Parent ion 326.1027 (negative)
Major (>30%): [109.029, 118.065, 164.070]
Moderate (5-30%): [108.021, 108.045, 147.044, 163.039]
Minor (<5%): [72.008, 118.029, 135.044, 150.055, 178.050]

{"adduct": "[M-H]-", "candidate_formulas": "C12H18N5O4P (+1.0 ppm), C11H20ClF2N5S (+1.1 ppm), C18H17NO5 (-2.1 ppm), C13H20F3NO3S (-5.0 ppm); 26 CHNOPSFCl formulas within 5 ppm", "formula": "C18H17NO5", "fragments": "178.050 C9H8NO3-; 164.070 C9H10NO2-; 163.039 C9H7O3-; 150.055 C8H8NO2-; 147.044 C9H7O2-; 118.065 C8H8N-; 109.029 C6H5O2-; 108.021 C6H4O2-", "smiles": "O=C(O)C(Cc1ccccc1)NC(=O)C1COc2ccccc2O1", "instrument": "Orbitrap ID-X", "collision_energy": "30% (normalized)"}
